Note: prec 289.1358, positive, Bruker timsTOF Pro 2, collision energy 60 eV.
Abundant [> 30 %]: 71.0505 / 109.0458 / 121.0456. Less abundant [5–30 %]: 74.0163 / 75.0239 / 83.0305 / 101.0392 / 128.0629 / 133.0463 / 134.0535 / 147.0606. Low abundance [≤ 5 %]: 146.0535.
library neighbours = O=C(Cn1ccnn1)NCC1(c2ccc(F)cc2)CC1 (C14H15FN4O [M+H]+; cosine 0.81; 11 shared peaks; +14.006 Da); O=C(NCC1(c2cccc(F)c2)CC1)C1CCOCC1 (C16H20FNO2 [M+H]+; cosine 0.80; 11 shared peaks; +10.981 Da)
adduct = [M+H]+
candidate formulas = C16H17FN2O2 (+3.9 ppm), C10H19F3N2O4 (-4.1 ppm), C13H21FN2O2S (-7.8 ppm), C11H17F5N2O (+8.4 ppm), C9H14F2N8O (+9.2 ppm); 27 CHNOPSFCl formulas within 10 ppm
formula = C16H17FN2O2
fragments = 147.0606 C10H8F+; 134.0535 C9H7F+; 133.0463 C9H6F+; 121.0456 C8H6F+; 109.0458 C7H6F+; 71.0505 C4H7O+
diagnostic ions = 109.0458 = fluorobenzyl
rdbe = 9
smiles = Fc1cccc(C2(c3nc(C4CCCO4)no3)CCC2)c1
